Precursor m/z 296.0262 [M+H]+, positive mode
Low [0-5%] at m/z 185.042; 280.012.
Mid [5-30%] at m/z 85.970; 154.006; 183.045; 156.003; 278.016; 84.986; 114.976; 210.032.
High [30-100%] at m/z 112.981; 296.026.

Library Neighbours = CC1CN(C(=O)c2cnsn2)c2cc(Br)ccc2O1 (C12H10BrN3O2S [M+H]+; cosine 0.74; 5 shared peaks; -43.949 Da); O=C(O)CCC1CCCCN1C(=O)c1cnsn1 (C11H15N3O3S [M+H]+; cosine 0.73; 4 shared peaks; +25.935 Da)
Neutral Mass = 295.0182
Candidate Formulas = C12H7ClF5N (+0.7 ppm), C7H13ClF3N3S2 (-0.8 ppm), C7H5ClF3N7O (-2.4 ppm), C12H10ClN3O2S (+2.4 ppm), C8H14N3O3PS2 (-8.5 ppm); 61 CHNOPSFCl formulas within 10 ppm
Formula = C12H10ClN3O2S
Fragments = 278.016 C12H9ClN3OS+; 154.006 C7H5ClNO+; 112.981 C3HN2OS+
Groups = amide, benzene ring, aryl chloride
Smiles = CC1CN(C(=O)c2cnsn2)c2cccc(Cl)c2O1
Instrument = Bruker timsTOF Pro 2
Collision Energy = 20/40/60 eV combined
Ccs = 159.7
